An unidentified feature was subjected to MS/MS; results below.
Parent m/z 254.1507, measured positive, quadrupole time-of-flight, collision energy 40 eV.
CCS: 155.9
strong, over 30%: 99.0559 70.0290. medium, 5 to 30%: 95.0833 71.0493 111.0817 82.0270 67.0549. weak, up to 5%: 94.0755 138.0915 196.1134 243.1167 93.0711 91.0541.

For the [M+H]+ case the neutral comes to 254.1507 - 1.0073 = 253.1434 Da.
Searched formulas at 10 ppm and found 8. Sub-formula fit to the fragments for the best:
C9H20FN3O4 -1.4 ppm, 7%
C12H19N3O3 +3.1 ppm, 86%
C10H21F2N3S +3.9 ppm, 10%
C10H16FN7 -6.7 ppm, 83%
C10H16FN7 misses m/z 111.0817; C12H19N3O3 gets it as C7H11O+.
Assigned: C12H19N3O3; ppm error +3.1; rings + double bonds 5.
Peak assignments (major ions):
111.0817 C7H11O+, loss of C5H9N3O2
99.0559 C4H7N2O+, loss of C8H13NO2
82.0270 C4H4NO+, loss of C8H16N2O2
71.0493 C4H7O+, loss of C8H13N3O2
70.0290 C3H4NO+, loss of C9H16N2O2
Portions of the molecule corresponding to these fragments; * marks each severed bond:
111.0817 *CCC1CCCCO1
99.0559 *NCc1ccon1
82.0270 *Cc1ccon1
71.0493 *CCCCO*
Solution: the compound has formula C12H19N3O3 and SMILES O=C(NCCC1CCCCO1)NCc1ccon1.
